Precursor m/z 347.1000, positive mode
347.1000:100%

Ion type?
[M+H]+
Neutral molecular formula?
C18H13F3N2O2
Instrument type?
Orbitrap ID-X
Which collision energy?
NCE 20
